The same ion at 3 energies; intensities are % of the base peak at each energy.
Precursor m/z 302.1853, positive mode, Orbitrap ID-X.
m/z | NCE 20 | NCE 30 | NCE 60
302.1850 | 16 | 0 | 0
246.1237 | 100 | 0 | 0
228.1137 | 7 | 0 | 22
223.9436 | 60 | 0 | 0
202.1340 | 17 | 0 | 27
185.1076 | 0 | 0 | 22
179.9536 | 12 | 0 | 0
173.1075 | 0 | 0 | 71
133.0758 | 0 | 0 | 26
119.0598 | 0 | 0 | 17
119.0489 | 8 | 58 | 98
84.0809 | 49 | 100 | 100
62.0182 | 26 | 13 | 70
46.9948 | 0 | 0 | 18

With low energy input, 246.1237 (C13H16N3O2+) is the prominent product ion; with high energy input, 84.0809 (C5H10N+) is.
Adduct	[M+H]+
Fragments	246.1237 C13H16N3O2+, 228.1137 C13H14N3O+, 202.1340 C12H16N3+, 185.1076 C12H13N2+, 173.1075 C11H13N2+, 133.0758 C8H9N2+, 119.0598 C7H7N2+, 119.0489 C8H7O+
Formula	C17H23N3O2
Smiles	C1CCCN1CC(=O)N1CCN(C(=O)c2ccc(C)cc2)C1
